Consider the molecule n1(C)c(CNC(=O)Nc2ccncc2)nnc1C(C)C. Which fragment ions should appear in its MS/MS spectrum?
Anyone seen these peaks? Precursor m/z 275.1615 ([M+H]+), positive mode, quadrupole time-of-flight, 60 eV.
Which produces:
strong (>30%): 84.081 95.061 110.072 121.040 126.103
medium (5-30%): 78.034 111.080 138.103
